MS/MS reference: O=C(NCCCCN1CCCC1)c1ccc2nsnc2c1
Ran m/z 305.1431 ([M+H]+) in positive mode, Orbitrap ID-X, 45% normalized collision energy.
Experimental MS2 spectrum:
STRONG (above 30% of base peak) at m/z 126.128 [C8H16N+],162.996 [C7H3N2OS+].
MEDIUM (5-30%) at m/z 72.081 [C4H10N+],234.070 [C11H12N3OS+],305.143 [C15H21N4OS+].
WEAK (below 5%) at m/z 84.081 [C5H10N+],180.023 [C7H6N3OS+],192.023 [C8H6N3OS+].
